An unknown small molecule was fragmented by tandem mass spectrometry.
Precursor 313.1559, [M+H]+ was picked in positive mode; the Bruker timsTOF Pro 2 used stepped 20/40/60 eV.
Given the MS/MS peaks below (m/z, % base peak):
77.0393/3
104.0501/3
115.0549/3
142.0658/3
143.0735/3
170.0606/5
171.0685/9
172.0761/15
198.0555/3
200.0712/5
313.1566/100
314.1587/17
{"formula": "C18H20N2O3", "smiles": "CC1(C)CN(C(=O)c2ccnc(Oc3ccccc3)c2)CCO1", "name": "2,2-dimethyl-4-(2-phenoxypyridine-4-carbonyl)morpholine"}
